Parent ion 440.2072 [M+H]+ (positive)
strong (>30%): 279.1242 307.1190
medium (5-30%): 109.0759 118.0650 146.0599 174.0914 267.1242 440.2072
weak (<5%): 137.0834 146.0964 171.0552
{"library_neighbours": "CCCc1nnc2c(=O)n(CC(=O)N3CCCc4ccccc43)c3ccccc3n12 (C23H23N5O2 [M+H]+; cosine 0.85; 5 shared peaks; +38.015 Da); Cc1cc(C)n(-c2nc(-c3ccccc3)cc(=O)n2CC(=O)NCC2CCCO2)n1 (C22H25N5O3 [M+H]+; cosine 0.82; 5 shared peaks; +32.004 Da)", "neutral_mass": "439.2008", "formula": "C26H25N5O2", "smiles": "n1c(-c2ccccc2)cc(=O)n(CC(=O)N2CCCc3ccccc32)c1-n1nc(C)cc1C", "instrument": "Orbitrap ID-X", "collision_energy": "NCE 30%"}
